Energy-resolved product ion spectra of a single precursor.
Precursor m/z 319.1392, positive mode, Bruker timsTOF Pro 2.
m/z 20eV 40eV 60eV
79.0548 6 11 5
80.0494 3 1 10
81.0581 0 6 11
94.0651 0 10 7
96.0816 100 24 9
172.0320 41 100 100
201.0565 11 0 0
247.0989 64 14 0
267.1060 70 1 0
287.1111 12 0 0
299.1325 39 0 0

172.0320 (C6H4F2N3O+) becomes the base peak at high energy, while 96.0816 (C6H10N+) holds that role at low energy.
adduct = [M+H]+
formula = C13H17F3N4O2
smiles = COCC1=CCN(C(=O)Nc2cn(C)nc2C(F)(F)F)CC1
